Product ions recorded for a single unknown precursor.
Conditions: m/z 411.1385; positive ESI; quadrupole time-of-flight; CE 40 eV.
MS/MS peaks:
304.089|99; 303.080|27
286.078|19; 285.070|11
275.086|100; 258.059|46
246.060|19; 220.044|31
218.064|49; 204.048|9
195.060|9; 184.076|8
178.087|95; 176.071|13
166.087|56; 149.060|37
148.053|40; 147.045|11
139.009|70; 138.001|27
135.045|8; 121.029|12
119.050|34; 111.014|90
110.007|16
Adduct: [M+H]+
Formula: C22H22N2O4S
Smiles: C1(CNC(=O)Cc2csc(COc3ccc(C)cc3)n2)COc2ccccc2O1
Name: N-[(2,3-dihydro-1,4-benzodioxin-2-yl)methyl]-2-{2-[(4-methylphenoxy)methyl]-1,3-thiazol-4-yl}acetamide
